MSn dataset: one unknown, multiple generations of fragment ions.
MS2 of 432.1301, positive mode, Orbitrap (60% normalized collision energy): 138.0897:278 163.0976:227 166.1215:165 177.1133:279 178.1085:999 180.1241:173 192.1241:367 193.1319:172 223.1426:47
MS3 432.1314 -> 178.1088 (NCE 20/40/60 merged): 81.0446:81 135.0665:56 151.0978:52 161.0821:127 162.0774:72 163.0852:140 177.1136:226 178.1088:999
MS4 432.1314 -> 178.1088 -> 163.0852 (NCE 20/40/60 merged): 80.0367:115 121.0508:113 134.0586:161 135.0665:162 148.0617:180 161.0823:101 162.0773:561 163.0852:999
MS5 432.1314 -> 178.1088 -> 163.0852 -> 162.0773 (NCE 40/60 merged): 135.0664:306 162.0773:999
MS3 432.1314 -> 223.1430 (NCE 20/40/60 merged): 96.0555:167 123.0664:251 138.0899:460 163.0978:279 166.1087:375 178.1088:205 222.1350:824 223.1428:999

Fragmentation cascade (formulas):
C17H21F3N5O3S+ -(C9H9F3O3S)-> C8H12N5+ -(CH3)-> C7H9N5+ -(H)-> C7H8N5+
1. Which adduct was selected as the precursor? [M+H]+
2. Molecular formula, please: C17H20F3N5O3S
3. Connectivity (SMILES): CN(C)c1nc(N2CCOCC2)ncc1NS(=O)(=O)c1cccc(C(F)(F)F)c1
